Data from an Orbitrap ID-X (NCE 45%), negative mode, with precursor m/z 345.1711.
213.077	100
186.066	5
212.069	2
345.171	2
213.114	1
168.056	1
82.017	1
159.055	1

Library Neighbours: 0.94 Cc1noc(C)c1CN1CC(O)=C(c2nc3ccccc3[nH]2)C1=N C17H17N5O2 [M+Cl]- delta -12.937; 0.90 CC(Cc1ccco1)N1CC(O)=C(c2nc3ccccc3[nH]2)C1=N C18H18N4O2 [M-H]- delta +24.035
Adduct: [M-H]-
Formula: C21H22N4O
Fragments: 213.077 C11H9N4O-; 186.066 C10H8N3O-
Smiles: C1(c2nc3ccccc3[nH]2)=C(O)CN(C(C)CCc2ccccc2)C1=N
